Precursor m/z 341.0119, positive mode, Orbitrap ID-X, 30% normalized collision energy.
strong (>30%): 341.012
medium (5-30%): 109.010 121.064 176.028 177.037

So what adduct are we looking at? [M+Na]+
Assigned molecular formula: C15H11ClN2O2S
In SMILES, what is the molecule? CC(=NNC(=O)c1sc2ccccc2c1Cl)c1ccco1
Give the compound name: 3-chloro-N'-[1-(2-furyl)ethylidene]-1-benzothiophene-2-carbohydrazide
